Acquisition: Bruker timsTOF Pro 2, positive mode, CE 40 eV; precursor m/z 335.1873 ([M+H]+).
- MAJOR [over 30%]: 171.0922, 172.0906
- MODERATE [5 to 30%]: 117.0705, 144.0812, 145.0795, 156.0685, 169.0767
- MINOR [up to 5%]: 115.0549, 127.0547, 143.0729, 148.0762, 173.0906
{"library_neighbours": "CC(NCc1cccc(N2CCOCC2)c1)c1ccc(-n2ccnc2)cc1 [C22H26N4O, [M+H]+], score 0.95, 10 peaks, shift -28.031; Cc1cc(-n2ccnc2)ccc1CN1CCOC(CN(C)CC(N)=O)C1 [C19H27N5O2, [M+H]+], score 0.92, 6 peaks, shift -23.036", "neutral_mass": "334.1794", "formula": "C20H22N4O", "smiles": "CC(=O)Nc1cccc(CNC(C)c2ccc(-n3ccnc3)cc2)c1"}
